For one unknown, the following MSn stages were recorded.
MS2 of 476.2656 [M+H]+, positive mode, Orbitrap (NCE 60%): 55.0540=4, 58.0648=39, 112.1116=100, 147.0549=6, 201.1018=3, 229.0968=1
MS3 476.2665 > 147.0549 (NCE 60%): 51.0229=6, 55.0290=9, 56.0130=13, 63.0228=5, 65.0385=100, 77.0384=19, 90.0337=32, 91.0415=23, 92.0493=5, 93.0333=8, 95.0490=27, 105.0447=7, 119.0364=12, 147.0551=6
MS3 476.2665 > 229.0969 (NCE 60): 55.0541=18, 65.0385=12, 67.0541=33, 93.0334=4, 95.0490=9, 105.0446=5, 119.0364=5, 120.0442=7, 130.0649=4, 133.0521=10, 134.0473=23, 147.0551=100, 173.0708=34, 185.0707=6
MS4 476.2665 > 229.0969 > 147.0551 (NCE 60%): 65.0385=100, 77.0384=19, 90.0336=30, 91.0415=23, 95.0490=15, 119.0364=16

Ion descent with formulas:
C27H34N5O3+ -(C19H27N3O2)-> C8H7N2O+
C27H34N5O3+ -(C14H21N3O)-> C13H13N2O2+ -(C5H6O)-> C8H7N2O+
- What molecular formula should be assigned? C27H33N5O3
- Proposed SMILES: O=C(CN1CCCCCC1)Nc1cccc(NC(=O)C2CCN(c3nc4ccccc4o3)CC2)c1
